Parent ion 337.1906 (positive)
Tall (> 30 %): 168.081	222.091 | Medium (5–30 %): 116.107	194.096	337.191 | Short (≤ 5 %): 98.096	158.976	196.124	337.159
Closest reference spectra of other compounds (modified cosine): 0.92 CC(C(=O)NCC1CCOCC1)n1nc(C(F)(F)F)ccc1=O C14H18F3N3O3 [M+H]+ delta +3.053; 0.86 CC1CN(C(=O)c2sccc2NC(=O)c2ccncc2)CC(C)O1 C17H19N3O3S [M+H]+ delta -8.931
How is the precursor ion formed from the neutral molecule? [M+H]+
Which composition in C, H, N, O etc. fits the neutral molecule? C21H24N2O2
Give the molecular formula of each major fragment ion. 222.091 C15H12NO+; 194.096 C14H12N+
Record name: 4,7,7-trimethyl-3-oxo-N-[2-(1H-pyrrol-1-yl)phenyl]bicyclo[2.2.1]heptane-1-carboxamide
SMILES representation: CC12CCC(C(=O)Nc3ccccc3-n3cccc3)(CC1=O)C2(C)C
Which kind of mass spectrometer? Orbitrap ID-X
CE: merged NCE 20/30/60
